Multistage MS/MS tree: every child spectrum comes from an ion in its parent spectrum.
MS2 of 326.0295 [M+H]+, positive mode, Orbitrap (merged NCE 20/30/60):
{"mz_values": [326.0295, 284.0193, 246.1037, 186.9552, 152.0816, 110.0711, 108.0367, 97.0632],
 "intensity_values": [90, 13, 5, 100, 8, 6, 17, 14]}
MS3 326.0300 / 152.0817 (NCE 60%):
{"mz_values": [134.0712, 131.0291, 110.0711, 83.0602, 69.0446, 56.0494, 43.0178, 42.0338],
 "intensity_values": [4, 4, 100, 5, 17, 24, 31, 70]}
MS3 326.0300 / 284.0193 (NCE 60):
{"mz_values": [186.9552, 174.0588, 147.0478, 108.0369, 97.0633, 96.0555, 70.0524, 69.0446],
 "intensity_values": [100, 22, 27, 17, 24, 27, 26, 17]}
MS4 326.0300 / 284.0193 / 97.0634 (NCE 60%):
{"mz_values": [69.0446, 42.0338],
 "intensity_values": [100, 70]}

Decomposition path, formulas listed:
C13H14BrFN3O+, minus C6H4BrF gives C7H10N3O+
C13H14BrFN3O+, minus C2H2O gives C11H12BrFN3+, minus C7H5BrF gives C4H7N3+
1. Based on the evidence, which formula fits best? C13H13BrFN3O
2. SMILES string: CC(=O)N(Cc1cc(F)ccc1Br)c1cnn(C)c1
